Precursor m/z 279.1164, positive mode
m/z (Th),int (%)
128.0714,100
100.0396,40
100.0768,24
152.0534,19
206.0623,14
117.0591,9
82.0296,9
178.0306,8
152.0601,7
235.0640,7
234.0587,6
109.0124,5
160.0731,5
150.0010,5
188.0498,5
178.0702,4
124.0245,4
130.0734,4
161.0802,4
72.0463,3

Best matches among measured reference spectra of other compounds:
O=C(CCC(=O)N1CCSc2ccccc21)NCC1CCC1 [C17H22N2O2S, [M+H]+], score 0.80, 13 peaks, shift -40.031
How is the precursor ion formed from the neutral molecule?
[M+H]+
Possible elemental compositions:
C12H12F2N6 (-0.1 ppm), C14H18N2O2S (+0.8 ppm), C12H20FO4P (+2.9 ppm); 28 CHNOPSFCl formulas within 10 ppm
Elemental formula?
C14H18N2O2S
Assigned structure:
CCNC(=O)CCC(=O)N1CCSc2ccccc21
Instrument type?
Bruker timsTOF Pro 2
Which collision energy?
40 eV
CCS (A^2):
245.5
